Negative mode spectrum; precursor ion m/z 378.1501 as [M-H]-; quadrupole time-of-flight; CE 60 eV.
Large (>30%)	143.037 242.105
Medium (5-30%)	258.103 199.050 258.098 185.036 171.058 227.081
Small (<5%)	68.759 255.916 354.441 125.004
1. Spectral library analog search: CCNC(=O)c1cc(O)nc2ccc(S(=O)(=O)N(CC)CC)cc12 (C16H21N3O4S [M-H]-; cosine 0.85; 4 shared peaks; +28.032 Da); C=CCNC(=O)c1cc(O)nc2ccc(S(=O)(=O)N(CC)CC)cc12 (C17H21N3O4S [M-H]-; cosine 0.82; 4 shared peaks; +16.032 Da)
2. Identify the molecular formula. C18H25N3O4S
3. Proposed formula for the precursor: C18H24N3O4S-
4. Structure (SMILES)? CCN(CC)S(=O)(=O)c1ccc2nc(O)cc(C(=O)NCC(C)C)c2c1
